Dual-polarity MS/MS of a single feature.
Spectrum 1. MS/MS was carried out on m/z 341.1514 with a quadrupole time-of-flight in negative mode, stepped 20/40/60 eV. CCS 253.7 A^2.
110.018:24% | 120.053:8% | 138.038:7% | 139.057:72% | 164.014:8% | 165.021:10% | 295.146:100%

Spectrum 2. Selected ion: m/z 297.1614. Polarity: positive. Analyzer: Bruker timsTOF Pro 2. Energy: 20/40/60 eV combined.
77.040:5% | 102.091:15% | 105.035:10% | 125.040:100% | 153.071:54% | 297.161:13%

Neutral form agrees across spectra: 296.1532 from 341.1514 as [M+HCOO]-; 296.1541 from 297.1614 as [M+H]+.
{"formula": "C15H21FN2O3", "fragments": "from the [M+HCOO]- precursor, 295.146 C15H20FN2O3-, 139.057 C8H8FO-, 138.038 C7H5FNO-, 110.018 C6H3FO-", "smiles": "c1(F)cc(CNC(=O)NCC2CCOC2)ccc1OCC"}
